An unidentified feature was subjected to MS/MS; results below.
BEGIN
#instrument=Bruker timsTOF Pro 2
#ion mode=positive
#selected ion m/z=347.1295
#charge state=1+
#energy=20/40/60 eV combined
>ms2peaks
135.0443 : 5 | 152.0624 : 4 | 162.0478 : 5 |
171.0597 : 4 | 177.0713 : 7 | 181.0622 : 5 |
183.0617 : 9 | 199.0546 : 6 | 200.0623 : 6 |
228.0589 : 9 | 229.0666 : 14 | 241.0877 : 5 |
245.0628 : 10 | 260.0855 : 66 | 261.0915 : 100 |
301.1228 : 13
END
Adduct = [M+H]+
Neutral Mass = 346.1217
Formula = C19H19FO5
Rdbe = 10
Smiles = COc1cc(-c2cc3c(cc2OC(C)(C)C(=O)O)OCC3)ccc1F
